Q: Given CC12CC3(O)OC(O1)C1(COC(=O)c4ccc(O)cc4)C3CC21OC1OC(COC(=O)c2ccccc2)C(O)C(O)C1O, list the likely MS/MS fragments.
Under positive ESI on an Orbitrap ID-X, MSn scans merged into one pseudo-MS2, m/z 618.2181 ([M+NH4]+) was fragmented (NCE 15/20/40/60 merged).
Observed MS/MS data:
MID (5–30 %): [41.039 [C3H5+]; 51.023 [C4H3+]; 77.038 [C6H5+]; 79.054 [C6H7+]; 81.033 [C5H5O+]; 81.070; 91.054 [C7H7+]; 95.049 [C6H7O+]; 95.086; 105.070 [C8H9+]; 123.080 [C8H11O+]; 151.075 [C9H11O2+]]
HIGH (> 30 %): [105.033 [C7H5O+]; 179.070 [C10H11O3+]; 249.076 [C13H13O5+]; 267.086 [C13H15O6+]]
